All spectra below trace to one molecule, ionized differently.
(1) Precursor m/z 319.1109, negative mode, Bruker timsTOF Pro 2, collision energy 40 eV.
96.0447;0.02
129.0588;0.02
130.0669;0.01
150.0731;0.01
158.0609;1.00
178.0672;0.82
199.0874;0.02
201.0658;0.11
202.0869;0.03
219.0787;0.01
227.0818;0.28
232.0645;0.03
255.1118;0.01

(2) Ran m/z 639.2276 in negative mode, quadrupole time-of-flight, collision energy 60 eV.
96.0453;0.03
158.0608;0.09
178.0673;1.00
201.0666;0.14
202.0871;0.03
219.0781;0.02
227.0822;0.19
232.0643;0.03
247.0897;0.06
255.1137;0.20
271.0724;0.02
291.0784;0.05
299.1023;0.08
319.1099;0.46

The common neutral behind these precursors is 320.1182 from 319.1109 as [M-H]-, 320.1174 from 639.2276 as [2M-H]-.
1. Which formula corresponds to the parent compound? C16H17FN2O4
2. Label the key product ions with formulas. from the [2M-H]- precursor, 319.1099 C16H16FN2O4-; 255.1137 C15H15N2O2-; 227.0822 C13H11N2O2-; 201.0666 C11H9N2O2-; 178.0673 C10H9FNO-
3. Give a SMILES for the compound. O=C(NC1(C(=O)O)CCC1)c1cc(N2CCCC2=O)ccc1F
